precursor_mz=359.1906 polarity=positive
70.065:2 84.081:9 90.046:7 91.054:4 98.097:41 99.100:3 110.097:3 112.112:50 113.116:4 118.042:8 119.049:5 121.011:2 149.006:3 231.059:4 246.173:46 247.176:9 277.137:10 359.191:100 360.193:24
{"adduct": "[M+H]+", "candidate_formulas": "C11H28ClFN8S (+0.8 ppm), C19H26N4OS (+1.7 ppm), C13H29Cl2FN6 (+5.2 ppm); 56 CHNOPSFCl formulas within 10 ppm", "formula": "C19H26N4OS", "fragments": "246.173 C15H22N2O+, 112.112 C7H14N+, 98.097 C6H12N+", "diagnostic_ions": "91.054 = benzyl/tropylium", "smiles": "CCN1CCCC1CNC(=O)c1cccc(CSc2nccn2C)c1", "instrument": "Bruker timsTOF Pro 2", "collision_energy": "20/40/60 eV combined", "ccs": "185.0"}
